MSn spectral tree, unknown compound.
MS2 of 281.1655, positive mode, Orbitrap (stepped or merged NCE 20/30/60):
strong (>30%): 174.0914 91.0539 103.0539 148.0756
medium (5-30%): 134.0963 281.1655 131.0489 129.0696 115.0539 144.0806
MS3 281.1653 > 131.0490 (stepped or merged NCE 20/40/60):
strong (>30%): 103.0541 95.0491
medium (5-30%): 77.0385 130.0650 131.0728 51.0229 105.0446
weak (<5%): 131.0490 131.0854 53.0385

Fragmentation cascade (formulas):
C18H21N2O+ -(C9H14N2)-> C9H7O+
- Adduct: [M+H]+
- Based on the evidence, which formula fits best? C18H20N2O
- Structure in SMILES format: NCCN(Cc1ccccc1)C(=O)C1Cc2ccccc21
